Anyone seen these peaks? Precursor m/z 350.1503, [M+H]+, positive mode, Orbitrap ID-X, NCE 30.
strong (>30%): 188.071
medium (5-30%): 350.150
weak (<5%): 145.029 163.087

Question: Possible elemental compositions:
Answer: C13H24F4NO3P (+0.1 ppm), C20H19N3O3 (+1.1 ppm), C12H20F5N3O3 (+1.5 ppm), C8H19F4N9S (+2.9 ppm); 33 CHNOPSFCl formulas within 5 ppm
Question: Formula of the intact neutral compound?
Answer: C20H19N3O3
Question: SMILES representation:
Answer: Cc1nn(CCNC(=O)c2cc3ccccc3o2)c(C)c1-c1ccco1
